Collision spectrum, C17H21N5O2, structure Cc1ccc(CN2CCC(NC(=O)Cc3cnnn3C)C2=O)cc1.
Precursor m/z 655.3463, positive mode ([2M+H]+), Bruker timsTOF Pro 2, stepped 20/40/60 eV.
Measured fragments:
135.0807;9.8, 152.1090;5.9, 179.0855;3.6, 328.1775;100.0 = C17H22N5O2+
